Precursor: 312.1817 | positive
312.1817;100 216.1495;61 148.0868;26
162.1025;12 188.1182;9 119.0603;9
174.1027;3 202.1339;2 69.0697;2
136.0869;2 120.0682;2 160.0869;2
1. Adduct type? [M+H]+
2. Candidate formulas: C13H26FNO6 (0.0 ppm), C17H21N5O (-0.6 ppm), C14H27F2NO2S (+4.4 ppm); 10 CHNOPSFCl formulas within 5 ppm
3. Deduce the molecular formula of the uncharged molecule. C17H21N5O
4. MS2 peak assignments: 216.1495 C13H18N3+, 162.1025 C9H12N3+, 148.0868 C8H10N3+
5. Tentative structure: c1cnc(OCC2CCN(c3ccnc(C4CC4)n3)CC2)cn1
6. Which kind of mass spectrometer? Orbitrap ID-X
7. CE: merged NCE 20/45/60
